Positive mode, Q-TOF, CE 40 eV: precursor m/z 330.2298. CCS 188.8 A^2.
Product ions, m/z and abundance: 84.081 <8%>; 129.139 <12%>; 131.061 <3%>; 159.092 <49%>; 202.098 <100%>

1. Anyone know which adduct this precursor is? [M+H]+
2. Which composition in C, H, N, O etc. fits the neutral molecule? C18H27N5O
3. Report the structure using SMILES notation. C(CCNC(=O)N1CCC(CN(C)C)C1)c1nc2ccccc2[nH]1
4. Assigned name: N-[3-(1H-1,3-benzodiazol-2-yl)propyl]-3-[(dimethylamino)methyl]pyrrolidine-1-carboxamide
